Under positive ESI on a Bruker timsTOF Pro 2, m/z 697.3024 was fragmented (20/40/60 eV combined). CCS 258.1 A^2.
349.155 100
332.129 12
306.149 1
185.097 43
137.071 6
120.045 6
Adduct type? [2M+H]+. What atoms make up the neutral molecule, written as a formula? C21H20N2O3. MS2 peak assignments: 349.155 C21H21N2O3+; 332.129 C21H18NO3+; 185.097 C13H13O+; 137.071 C7H9N2O+; 120.045 C7H6NO+. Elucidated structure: COc1ccc2cc(C(C)C(=O)Nc3ccc(C(N)=O)cc3)ccc2c1.
